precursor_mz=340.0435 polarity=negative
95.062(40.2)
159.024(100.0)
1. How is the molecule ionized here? [M-H]-
2. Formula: C13H15N3O4S2
3. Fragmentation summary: 95.062 C5H7N2-
4. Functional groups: carboxylic acid, sulfonamide, thiophene, pyrazole
5. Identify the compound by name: 5-[(1,5-dimethyl-1H-pyrazol-4-yl)sulfonyl]-4H,5H,6H,7H-thieno[3,2-c]pyridine-4-carboxylic acid
6. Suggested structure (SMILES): Cc1c(S(=O)(=O)N2CCc3sccc3C2C(=O)O)cnn1C
7. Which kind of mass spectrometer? Bruker timsTOF Pro 2
8. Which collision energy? 20/40/60 eV combined
9. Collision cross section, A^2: 170.6
